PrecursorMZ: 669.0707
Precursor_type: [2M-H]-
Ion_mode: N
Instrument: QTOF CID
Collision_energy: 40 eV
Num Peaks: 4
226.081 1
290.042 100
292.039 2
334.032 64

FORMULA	C13H15ClFNO4S
GROUPS	carboxylic acid, sulfonamide, benzene ring, piperidine, aryl fluoride, aryl chloride
NAME	1-(2-chloro-5-fluorobenzenesulfonyl)-3-methylpiperidine-3-carboxylic acid
SMILES	CC1(C(=O)O)CCCN(S(=O)(=O)c2cc(F)ccc2Cl)C1
